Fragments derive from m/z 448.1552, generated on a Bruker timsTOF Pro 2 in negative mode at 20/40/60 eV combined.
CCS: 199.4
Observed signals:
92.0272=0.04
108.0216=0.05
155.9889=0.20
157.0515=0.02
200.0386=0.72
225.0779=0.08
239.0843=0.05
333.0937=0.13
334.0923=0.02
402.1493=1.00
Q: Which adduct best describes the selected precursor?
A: [M+HCOO]-
Q: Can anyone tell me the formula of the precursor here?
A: C21H26N3O6S-
Q: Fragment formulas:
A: 402.1493 C20H24N3O4S-
Q: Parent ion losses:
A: CH2O2 (formic acid from the adduct) to 402.1493
Q: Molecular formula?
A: C20H25N3O4S
Q: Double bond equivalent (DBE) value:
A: 10
Q: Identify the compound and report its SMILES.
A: CN(C)S(=O)(=O)c1ccc(N2CCOCC2)c(C(=O)NCc2ccccc2)c1
Q: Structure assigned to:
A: N-benzyl-5-(dimethylsulfamoyl)-2-(morpholin-4-yl)benzamide
